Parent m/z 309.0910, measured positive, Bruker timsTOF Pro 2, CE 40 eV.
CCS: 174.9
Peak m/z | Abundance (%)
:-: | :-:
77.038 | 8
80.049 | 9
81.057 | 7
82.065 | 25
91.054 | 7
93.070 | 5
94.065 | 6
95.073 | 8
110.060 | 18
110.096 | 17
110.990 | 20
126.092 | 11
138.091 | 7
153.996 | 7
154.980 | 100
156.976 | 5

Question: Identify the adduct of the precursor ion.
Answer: [M+H]+
Question: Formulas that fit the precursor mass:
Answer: C14H13F5O2 (+0.5 ppm), C14H16N2O4S (+2.1 ppm), C7H19ClFN4O4P (+6.7 ppm), C11H18Cl2N4O2 (+9.9 ppm); 62 CHNOPSFCl formulas within 10 ppm
Question: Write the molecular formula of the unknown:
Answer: C14H16N2O4S
Question: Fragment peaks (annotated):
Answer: 154.980 C6H3O3S+, 110.990 C5H3OS+, 82.065 C5H8N+
Question: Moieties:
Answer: carboxylic acid; amide; thiophene
Question: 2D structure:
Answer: c1(C(=O)O)ccc(C(=O)NCc2c(CC)noc2CC)s1
